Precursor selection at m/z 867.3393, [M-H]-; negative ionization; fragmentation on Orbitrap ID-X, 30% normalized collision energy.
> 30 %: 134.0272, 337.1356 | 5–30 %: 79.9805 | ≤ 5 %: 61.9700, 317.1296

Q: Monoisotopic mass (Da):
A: 868.3453
Q: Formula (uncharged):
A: C40H52F4N6O9S
Q: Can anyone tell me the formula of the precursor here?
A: C40H51F4N6O9S-
Q: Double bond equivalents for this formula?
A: 16
Q: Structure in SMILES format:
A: CCC1C2CN(C(=O)C(C(C)(C)C)NC(=O)OC3CC3CCCCC(F)(F)c3nc4ccc(OC)cc4nc3O2)C1C(=O)NC1(C(=O)NS(=O)(=O)C2(C)CC2)CC1C(F)F
Q: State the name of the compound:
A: Voxilaprevir
